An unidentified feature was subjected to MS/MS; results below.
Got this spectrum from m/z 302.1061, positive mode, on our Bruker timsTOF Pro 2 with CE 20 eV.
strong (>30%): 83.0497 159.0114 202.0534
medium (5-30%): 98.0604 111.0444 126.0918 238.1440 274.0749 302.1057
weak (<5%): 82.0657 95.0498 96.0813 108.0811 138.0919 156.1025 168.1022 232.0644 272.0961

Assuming [M+H]+, what neutral mass results? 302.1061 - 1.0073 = 301.0988 Da.
Formula: C13H19NO5S, +1.4 ppm, RDBE 5 (one of 39 candidates at 10 ppm).
Fragment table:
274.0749 C11H16NO5S+, loss of ethylene (C2H4)
202.0534 C8H12NO3S+, loss of C5H8O2
159.0114 C6H7O3S+, loss of C7H13NO2
126.0918 C7H12NO+, loss of C6H8O4S
111.0444 C6H7O2+, loss of C7H13NO3S
98.0604 C5H8NO+, loss of C8H12O4S
83.0497 C5H7O+, loss of C8H13NO4S
The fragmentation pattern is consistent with Cc1cc(S(=O)(=O)N2CCOCC23CCOC3)c(C)o1, formula C13H19NO5S.
